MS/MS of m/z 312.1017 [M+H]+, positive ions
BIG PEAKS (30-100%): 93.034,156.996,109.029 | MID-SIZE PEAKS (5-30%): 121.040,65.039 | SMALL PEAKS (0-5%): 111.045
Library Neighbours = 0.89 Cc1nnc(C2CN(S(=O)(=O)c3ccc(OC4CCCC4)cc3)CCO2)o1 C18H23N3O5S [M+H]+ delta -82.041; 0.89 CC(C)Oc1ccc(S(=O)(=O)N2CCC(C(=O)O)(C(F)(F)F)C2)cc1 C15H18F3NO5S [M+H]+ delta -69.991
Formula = C13H17N3O4S
Smiles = n1nc(NS(=O)(=O)c2ccc(OC(C)C)cc2)oc1CC
Instrument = Bruker timsTOF Pro 2
Collision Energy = 40 eV
Ccs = 175.9
